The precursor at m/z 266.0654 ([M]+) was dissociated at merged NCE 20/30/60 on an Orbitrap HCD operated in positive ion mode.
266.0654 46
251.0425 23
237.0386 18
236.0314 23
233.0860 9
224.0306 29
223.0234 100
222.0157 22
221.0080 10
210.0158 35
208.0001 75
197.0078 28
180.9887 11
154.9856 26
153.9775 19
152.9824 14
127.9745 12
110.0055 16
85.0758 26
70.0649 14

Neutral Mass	266.0660
Formula	C11H14N4S2
Name	ZERENEX ZXG007313
Smiles	c1csc(C2=NN=C(N3CCNCC3)SC2)c1
